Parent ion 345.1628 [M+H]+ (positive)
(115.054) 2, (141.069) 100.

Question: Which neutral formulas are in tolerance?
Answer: C16H28ClF3S (+0.8 ppm), C19H24N2O2S (-0.9 ppm), C14H25ClN6S (+1.5 ppm), C16H22F2N2O4 (+2.2 ppm); 30 CHNOPSFCl formulas within 5 ppm
Question: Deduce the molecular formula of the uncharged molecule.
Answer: C19H24N2O2S
Question: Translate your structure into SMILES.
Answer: O=S(=O)(C1CC1)N1CCCN(Cc2cccc3ccccc23)CC1
Question: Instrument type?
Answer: Orbitrap ID-X
Question: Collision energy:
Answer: NCE 60
